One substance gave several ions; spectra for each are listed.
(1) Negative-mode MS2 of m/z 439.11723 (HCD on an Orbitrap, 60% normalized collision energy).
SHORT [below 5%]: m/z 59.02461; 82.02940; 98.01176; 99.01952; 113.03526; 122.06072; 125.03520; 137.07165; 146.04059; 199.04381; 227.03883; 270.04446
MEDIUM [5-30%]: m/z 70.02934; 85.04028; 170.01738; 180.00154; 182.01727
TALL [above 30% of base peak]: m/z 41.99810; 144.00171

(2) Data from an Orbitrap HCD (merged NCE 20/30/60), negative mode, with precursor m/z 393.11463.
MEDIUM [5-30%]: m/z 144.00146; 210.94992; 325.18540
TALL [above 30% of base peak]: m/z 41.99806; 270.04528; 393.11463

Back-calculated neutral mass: 394.1190 from 439.11723 as [M+HCOO]-; 394.1219 from 393.11463 as [M-H]-.
What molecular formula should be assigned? C18H20ClFN4O3. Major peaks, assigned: from the [M-H]- precursor, 270.04528 C11H10ClFN3O2-; 144.00146 C6H4ClFN-; 41.99806 CNO-. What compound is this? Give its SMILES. O=C(NC1CC(=O)N(C2CC2)C1)NC1CCN(c2ccc(F)c(Cl)c2)C1=O.
